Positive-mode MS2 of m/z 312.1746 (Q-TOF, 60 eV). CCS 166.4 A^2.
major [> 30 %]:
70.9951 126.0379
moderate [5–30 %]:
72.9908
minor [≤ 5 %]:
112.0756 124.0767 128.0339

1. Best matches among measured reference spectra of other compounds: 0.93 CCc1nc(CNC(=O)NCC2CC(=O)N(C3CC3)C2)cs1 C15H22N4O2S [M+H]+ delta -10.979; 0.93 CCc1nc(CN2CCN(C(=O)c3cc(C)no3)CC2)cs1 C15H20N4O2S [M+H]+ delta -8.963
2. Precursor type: [M+H]+
3. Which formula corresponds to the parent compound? C15H25N3O2S
4. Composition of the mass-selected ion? C15H26N3O2S+
5. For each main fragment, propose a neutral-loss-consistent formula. 126.0379 C6H8NS+
6. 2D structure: CCc1nc(CN2CCCN(C(=O)CCOC)CC2)cs1
